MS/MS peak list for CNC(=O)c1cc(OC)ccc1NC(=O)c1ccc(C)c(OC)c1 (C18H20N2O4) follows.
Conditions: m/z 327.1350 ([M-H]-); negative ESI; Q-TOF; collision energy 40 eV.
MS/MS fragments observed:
121.0665 <0.20>, 134.0250 <0.45>, 165.0556 <0.55>, 190.0382 <0.33>, 191.0460 <1.00>, 239.0582 <0.47>, 240.0656 <0.50>, 253.0738 <0.34>, 254.0817 <0.30>, 255.0895 <0.45>, 264.0536 <0.36>, 278.0692 <0.64>, 279.0773 <0.76>, 293.0924 <0.75>, 311.1031 <0.30>, 312.1112 <0.50>
